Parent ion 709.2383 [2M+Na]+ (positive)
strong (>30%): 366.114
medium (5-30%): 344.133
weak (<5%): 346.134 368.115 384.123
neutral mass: 343.1242
formula: C19H21NO3S
instrument: Bruker timsTOF Pro 2
collision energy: 40 eV
ccs: 241.7
